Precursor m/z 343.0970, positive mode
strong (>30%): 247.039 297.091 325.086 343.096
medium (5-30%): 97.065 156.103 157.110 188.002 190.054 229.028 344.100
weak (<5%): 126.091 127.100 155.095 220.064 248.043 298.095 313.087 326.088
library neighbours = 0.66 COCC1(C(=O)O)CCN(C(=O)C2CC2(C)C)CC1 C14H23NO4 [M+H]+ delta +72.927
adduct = [M+H]+
formula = C14H18N2O6S
precursor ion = C14H19N2O6S+
fragments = 325.086 C14H17N2O5S+, 297.091 C13H17N2O4S+, 247.039 C8H11N2O5S+, 157.110 C8H15NO2+, 156.103 C8H14NO2+
smiles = O=C(O)c1ccc(S(=O)(=O)N2CCOC3(CCOCC3)C2)cn1
instrument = Bruker timsTOF Pro 2
collision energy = 20 eV
ccs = 181.4
